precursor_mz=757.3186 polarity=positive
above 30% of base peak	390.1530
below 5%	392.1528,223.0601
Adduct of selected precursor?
[2M+Na]+
Deduce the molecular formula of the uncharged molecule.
C19H21N5O3
How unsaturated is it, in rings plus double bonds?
12
Which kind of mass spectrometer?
Bruker timsTOF Pro 2
Energy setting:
40 eV
Collision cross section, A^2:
259.0
